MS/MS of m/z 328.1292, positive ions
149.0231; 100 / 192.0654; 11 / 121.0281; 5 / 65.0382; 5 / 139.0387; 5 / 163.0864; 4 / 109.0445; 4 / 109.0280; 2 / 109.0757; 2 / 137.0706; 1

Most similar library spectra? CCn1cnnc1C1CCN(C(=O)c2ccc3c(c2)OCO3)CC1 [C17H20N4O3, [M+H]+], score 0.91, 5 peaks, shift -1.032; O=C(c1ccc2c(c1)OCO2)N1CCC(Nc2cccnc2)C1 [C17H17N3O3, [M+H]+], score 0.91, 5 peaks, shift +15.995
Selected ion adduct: [M+H]+
Top-ranked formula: C17H17N3O4
Which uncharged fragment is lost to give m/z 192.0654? C7H8N2O
Which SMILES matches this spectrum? O=C(NCCn1nc(C2CC2)ccc1=O)c1ccc2c(c1)OCO2
MS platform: Orbitrap ID-X
Which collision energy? NCE 60
